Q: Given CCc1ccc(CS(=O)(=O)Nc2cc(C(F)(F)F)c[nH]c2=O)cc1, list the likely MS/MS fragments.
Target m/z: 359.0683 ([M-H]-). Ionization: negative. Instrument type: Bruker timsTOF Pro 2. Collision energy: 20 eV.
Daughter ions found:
major at m/z 176.0206 177.0282 [C6H4F3N2O-] 359.0677 [C15H14F3N2O3S-].
moderate at m/z 183.0487 [C9H11O2S-] 295.1063.
Collision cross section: 171.3
